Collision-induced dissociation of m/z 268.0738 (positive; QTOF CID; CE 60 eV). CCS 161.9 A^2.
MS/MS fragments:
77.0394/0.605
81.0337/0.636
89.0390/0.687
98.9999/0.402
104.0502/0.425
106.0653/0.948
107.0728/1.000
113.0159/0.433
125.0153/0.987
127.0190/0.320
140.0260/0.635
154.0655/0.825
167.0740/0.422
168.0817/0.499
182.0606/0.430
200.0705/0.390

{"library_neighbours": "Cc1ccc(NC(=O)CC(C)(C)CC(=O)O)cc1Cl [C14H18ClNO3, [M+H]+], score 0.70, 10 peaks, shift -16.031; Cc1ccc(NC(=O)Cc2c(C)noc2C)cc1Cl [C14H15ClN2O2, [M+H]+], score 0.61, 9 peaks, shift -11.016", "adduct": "[M+H]+", "neutral_mass": "267.0662", "formula": "C13H14ClNO3", "fragments": "125.0153 C7H6Cl+; 107.0728 C7H9N+; 106.0653 C7H8N+; 89.0390 C7H5+; 81.0337 C5H5O+", "diagnostic_ions": "125.0153 = chlorobenzyl, 77.0394 = phenyl", "smiles": "C1(C)CC1(C(=O)O)C(=O)Nc1ccc(C)c(Cl)c1"}
